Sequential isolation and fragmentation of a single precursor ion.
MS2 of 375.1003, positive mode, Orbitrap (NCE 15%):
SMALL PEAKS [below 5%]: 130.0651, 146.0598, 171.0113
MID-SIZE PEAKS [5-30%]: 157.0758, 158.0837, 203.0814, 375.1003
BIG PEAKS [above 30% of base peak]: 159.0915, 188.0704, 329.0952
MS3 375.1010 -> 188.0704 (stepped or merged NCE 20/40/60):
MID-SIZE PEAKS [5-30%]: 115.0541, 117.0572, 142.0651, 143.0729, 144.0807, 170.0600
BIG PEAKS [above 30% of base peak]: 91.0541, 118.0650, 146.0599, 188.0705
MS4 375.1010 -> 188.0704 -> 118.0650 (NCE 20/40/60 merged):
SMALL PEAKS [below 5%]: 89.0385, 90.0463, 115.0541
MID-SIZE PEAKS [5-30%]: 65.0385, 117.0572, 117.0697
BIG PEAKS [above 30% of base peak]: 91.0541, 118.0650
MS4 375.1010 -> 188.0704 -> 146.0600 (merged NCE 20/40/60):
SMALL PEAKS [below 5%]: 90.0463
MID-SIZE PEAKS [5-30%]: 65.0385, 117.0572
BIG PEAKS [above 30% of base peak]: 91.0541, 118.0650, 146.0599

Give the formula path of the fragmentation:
C18H19N2O5S+ -(C7H9NO3S)-> C11H10NO2+ -(C3H2O2)-> C8H8N+
C18H19N2O5S+ -(C7H9NO3S)-> C11H10NO2+ -(C2H2O)-> C9H8NO+
- What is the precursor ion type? [M+H]+
- Predicted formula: C18H18N2O5S
- Structure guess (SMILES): COc1ccc(S(=O)(=O)NC(Cc2c[nH]c3ccccc23)C(=O)O)cc1
